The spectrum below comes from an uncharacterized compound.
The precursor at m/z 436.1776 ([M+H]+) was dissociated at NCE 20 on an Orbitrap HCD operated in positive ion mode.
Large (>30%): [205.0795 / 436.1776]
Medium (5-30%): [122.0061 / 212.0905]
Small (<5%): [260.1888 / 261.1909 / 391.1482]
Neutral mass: 435.1705
What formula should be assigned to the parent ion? C21H25F3N5S+
Which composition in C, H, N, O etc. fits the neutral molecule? C21H24F3N5S
Annotation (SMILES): N#Cc1ccc(CN2CCC(N3CCN(c4cccc(C(F)(F)F)n4)CC3)CC2)s1
